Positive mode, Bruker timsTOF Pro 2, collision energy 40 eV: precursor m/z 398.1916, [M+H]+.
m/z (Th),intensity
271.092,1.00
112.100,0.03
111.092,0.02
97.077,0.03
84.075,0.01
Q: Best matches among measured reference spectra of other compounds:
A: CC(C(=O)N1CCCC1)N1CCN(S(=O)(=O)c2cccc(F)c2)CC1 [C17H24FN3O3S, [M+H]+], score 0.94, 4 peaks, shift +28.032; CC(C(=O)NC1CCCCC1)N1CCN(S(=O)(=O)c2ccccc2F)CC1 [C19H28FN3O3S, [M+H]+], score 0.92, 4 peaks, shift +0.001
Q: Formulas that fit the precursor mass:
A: C19H28FN3O3S (+2.0 ppm), C14H28F5N3O2S (+5.2 ppm), C14H31N5O4S2 (+6.5 ppm), C16H32FN3O3S2 (-6.5 ppm); 82 CHNOPSFCl formulas within 10 ppm
Q: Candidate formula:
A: C19H28FN3O3S
Q: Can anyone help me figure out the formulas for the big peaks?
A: 271.092 C12H16FN2O2S+
Q: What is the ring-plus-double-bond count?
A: 7
Q: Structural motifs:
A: amide; tertiary amine; sulfonamide; benzene ring; piperazine; aryl fluoride
Q: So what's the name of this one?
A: N-cyclohexyl-2-[4-(3-fluorobenzenesulfonyl)piperazin-1-yl]propanamide
Q: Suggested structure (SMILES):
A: CC(C(=O)NC1CCCCC1)N1CCN(S(=O)(=O)c2cccc(F)c2)CC1
